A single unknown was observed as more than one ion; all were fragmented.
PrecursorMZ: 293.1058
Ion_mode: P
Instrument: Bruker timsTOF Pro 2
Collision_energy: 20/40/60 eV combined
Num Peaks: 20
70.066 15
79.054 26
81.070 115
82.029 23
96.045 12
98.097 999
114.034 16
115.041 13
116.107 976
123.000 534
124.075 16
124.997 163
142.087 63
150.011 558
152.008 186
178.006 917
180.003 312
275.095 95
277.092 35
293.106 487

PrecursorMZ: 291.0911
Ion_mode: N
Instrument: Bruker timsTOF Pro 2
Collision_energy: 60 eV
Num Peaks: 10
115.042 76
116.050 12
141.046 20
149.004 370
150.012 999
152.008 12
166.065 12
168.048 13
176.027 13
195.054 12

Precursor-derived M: 292.0985 from 293.1058 as [M+H]+; 292.0984 from 291.0911 as [M-H]-.
Formula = C15H17ClN2O2
Fragments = from the [M+H]+ precursor, 178.006 C9H5ClNO+, 150.011 C8H5ClN+, 116.107 C6H14NO+, 98.097 C6H12N+, 81.070 C6H9+
Smiles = CC1CCC(O)CN1C(=O)c1[nH]c2ccccc2c1Cl
Name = rac-(3R,6R)-1-(3-chloro-1H-indole-2-carbonyl)-6-methylpiperidin-3-ol
